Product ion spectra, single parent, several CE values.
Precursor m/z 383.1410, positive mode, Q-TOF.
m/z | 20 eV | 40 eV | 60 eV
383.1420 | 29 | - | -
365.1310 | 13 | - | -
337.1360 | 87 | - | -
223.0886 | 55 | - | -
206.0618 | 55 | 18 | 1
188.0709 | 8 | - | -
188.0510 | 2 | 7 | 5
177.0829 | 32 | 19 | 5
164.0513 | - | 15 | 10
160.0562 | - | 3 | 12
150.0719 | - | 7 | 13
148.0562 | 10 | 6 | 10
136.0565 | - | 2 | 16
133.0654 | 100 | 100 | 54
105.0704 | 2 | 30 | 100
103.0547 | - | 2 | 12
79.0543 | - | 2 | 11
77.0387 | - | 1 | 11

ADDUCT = [M+H]+
FORMULA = C21H19FN2O4
SMILES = O=C(O)C(Cc1c[nH]c2cc(F)ccc12)NC(=O)C1CCOc2ccccc21
NAME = 2-[(3,4-dihydro-2H-1-benzopyran-4-yl)formamido]-3-(6-fluoro-1H-indol-3-yl)propanoic acid
